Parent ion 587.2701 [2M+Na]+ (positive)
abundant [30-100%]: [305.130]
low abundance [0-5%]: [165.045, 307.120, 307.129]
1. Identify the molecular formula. C14H22N2O2S
2. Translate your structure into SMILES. CN(CCc1nccs1)C(=O)CC1(O)CCCCC1
3. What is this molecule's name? 2-(1-hydroxycyclohexyl)-N-methyl-N-[2-(1,3-thiazol-2-yl)ethyl]acetamide
4. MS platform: Bruker timsTOF Pro 2
5. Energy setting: 20/40/60 eV combined
6. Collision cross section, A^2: 229.1
